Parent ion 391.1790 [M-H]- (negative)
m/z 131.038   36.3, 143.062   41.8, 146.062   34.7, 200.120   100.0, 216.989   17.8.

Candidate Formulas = C14H26ClFN8O2 (+2.9 ppm), C22H24N4O3 (+3.7 ppm), C14H25F5N4O3 (+4.1 ppm); 44 CHNOPSFCl formulas within 5 ppm
Formula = C22H24N4O3
Fragments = 200.120 C12H14N3-; 143.062 C9H7N2-; 131.038 C8H5NO-
Smiles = COc1cccc(C(=O)NCC(=O)N2CCC(c3c[nH]c4ncccc34)CC2)c1
Instrument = Orbitrap ID-X
Collision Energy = 60% (normalized)
